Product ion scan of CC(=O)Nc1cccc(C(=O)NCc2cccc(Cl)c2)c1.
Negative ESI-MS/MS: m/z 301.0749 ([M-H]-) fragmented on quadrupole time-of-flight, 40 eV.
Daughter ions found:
92.051	100	C6H6N-
134.062	70
259.062	20	C14H12ClN2O-
301.072	11	C16H14ClN2O2-
145.043	9
259.077	4
CCS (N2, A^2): 178.1
